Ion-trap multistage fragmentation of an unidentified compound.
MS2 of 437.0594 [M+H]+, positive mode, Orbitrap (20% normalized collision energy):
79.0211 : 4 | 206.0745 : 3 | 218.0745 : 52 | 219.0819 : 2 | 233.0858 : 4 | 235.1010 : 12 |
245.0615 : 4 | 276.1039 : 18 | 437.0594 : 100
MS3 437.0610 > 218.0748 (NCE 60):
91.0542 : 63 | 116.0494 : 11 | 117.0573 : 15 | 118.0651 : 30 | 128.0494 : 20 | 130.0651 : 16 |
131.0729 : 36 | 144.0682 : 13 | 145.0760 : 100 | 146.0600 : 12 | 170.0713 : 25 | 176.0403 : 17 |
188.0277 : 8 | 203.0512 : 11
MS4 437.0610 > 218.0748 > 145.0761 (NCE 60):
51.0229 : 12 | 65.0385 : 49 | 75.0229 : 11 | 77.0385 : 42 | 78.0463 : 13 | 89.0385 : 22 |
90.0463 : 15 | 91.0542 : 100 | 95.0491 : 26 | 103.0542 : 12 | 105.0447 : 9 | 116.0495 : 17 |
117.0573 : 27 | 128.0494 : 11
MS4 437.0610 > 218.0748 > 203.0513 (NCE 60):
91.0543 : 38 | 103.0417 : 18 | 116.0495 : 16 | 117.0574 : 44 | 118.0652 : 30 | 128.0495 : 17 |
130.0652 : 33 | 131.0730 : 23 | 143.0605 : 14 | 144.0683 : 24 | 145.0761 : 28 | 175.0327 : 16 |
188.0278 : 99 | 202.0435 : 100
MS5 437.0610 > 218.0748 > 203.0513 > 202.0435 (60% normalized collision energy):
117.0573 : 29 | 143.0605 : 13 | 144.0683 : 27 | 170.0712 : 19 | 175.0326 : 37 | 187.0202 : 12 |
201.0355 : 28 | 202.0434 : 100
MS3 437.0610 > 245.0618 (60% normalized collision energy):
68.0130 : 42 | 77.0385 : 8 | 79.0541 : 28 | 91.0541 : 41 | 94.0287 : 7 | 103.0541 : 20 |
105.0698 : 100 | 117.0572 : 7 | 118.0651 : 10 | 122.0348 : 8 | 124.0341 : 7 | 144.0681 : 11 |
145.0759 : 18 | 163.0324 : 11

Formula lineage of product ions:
C19H19Cl2N4O2S+ -(C8H7Cl2NO2)-> C11H12N3S+ -(CH3)-> C10H9N3S+ -(H)-> C10H8N3S+
Question: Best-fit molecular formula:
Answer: C19H18Cl2N4O2S
Question: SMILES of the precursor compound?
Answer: CSc1nnc(CNC(=O)COc2ccc(Cl)cc2Cl)n1-c1cccc(C)c1
